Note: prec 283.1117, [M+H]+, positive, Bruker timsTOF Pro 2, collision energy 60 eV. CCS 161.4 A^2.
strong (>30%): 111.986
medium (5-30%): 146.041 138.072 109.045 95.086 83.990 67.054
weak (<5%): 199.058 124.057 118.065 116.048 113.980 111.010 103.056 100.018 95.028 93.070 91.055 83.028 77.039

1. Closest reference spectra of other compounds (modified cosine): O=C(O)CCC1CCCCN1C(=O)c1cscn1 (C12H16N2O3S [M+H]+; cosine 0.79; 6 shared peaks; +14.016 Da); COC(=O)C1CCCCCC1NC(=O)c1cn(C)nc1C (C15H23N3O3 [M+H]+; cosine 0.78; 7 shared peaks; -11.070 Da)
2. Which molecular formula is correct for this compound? C13H18N2O3S
3. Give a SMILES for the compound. COC(=O)C1(CNC(=O)c2cscn2)CCCCC1
4. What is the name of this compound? methyl 1-{[(1,3-thiazol-4-yl)formamido]methyl}cyclohexane-1-carboxylate
